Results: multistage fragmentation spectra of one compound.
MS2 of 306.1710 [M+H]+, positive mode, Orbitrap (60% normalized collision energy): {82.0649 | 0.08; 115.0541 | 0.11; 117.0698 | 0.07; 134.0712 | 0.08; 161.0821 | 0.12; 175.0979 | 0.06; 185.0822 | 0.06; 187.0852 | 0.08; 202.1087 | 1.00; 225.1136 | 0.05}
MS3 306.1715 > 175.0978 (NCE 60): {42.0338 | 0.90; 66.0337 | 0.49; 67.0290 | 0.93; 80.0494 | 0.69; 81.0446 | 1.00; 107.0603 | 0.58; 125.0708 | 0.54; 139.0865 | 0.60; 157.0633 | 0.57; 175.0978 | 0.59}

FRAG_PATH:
C18H20N5+ -(C9H9N)-> C9H11N4+
formula: C18H19N5
smiles: Cc1cc(C)n(-c2nccnc2N2CCc3ccccc3C2)n1
